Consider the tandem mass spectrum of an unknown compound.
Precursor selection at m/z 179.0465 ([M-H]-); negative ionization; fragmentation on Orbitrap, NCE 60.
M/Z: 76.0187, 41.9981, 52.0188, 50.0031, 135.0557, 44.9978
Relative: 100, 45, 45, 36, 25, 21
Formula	C8H8N2O3
Name	6-(methylcarbamoyl)pyridine-3-carboxylic acid
Smiles	c1(C(=O)NC)ccc(C(=O)O)cn1
